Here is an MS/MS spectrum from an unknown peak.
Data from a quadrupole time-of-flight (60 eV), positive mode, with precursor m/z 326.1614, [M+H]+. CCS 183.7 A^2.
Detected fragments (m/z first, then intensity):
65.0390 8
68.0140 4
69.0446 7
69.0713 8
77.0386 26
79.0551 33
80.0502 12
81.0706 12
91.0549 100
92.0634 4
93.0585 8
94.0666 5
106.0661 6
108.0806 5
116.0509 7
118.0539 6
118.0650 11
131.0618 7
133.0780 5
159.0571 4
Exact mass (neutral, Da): 325.1539. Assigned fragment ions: 131.0618 C8H7N2+, 118.0539 C7H6N2+, 91.0549 C7H7+, 81.0706 C6H9+, 79.0551 C6H7+, 77.0386 C6H5+, 69.0713 C5H9+, 65.0390 C5H5+. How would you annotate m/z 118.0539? C7H6N2+. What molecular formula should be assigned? C17H19N5O2. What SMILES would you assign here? CCC1(Cn2cc(-c3nc(-c4ccc(C)cc4)no3)nn2)COC1.
